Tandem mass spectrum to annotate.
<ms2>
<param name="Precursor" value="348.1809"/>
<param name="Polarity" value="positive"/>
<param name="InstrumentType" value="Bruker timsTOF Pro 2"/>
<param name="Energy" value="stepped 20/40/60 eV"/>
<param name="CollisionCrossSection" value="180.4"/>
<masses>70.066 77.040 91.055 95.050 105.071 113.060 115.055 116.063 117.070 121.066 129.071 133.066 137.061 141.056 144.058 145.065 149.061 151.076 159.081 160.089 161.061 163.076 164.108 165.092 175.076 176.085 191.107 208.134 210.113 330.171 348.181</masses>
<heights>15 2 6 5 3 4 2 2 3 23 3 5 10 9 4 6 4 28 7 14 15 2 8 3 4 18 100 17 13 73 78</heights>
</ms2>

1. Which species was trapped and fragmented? [M+H]+
2. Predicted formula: C19H25NO5
3. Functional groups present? carboxylic acid, amide, methoxy, benzene ring, pyrrolidine
4. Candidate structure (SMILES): COc1ccc(C2CCCN2C(=O)C2CCC(C(=O)O)C2)c(OC)c1
